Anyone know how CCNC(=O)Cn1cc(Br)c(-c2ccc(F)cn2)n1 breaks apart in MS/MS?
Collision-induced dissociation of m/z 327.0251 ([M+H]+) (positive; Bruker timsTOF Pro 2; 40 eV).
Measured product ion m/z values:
96.025 4 C5H3FN+
131.945 4
147.036 5 C8H4FN2+
148.044 17
174.047 5 C9H5FN3+
175.054 26
199.951 7
226.962 10
241.973 7 C8H6BrFN3+
253.973 100 C9H6BrFN3+
327.025 4 C12H13BrFN4O+
Ion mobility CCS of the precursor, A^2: 165.8
